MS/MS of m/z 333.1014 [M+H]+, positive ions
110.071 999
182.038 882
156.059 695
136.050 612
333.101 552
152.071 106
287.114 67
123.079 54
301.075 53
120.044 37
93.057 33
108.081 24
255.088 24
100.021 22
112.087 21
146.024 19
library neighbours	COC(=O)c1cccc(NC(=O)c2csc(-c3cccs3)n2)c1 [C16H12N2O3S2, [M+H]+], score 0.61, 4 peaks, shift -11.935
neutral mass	332.0943
candidate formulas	C15H16N4O3S (-0.6 ppm), C14H18ClFN2O4 (+0.6 ppm), C23H12N2O (-2.5 ppm); 40 CHNOPSFCl formulas within 5 ppm
formula	C15H16N4O3S
precursor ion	C15H17N4O3S+
fragments	182.038 C7H8N3OS+, 156.059 C6H10N3S+, 152.071 C8H10NO2+, 136.050 C6H6N3O+, 110.071 C5H8N3+
smiles	COC(=O)c1ccc(NC(=O)Nc2c3c(nn2C)CSC3)cc1
instrument	Orbitrap ID-X
collision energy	merged NCE 20/30/60
